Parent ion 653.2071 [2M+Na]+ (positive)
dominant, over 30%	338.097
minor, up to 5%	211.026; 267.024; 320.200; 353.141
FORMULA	C15H16F3NO3
INSTRUMENT	Bruker timsTOF Pro 2
COLLISION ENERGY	60 eV
CCS	241.3
